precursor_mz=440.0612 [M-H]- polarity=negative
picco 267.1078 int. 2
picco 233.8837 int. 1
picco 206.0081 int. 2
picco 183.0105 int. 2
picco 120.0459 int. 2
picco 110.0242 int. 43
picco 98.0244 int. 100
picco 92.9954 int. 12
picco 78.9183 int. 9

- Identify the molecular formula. C21H20BrN3O3
- Substructures: amide, lactam, methoxy, benzene ring, indole, aryl bromide
- Structure, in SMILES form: COc1ccc(N2CC(C(=O)NCc3cc4cc(Br)ccc4[nH]3)CC2=O)cc1
- MS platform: Bruker timsTOF Pro 2
- Energy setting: 60 eV
- CCS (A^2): 211.7
